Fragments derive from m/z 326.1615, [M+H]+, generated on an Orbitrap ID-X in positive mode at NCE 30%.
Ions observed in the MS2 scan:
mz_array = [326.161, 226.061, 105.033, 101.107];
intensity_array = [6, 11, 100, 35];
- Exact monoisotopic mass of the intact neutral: 325.1539
- Which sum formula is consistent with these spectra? C17H19N5O2
- What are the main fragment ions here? 105.033 C7H5O+, 101.107 C5H13N2+
- Which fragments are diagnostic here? 105.033 = benzoyl
- Can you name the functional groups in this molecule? amide, benzene ring
- Which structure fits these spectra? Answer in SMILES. Nc1nccnc1C(=O)N1CCCN(C(=O)c2ccccc2)CC1
